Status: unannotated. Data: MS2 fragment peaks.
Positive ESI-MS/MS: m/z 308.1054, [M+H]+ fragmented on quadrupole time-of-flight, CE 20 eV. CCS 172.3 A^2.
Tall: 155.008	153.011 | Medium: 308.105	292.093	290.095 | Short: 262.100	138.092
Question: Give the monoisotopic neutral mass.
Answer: 307.0975
Question: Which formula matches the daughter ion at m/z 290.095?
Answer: C16H17ClNO2+
Question: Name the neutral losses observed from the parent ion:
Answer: H2O (water) to 290.095
Question: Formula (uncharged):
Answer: C16H18ClNO3
Question: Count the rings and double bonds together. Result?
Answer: 8
Question: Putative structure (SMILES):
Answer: Cc1cc(Cl)ccc1C(=O)N1CCC2(CC1)CC2C(=O)O
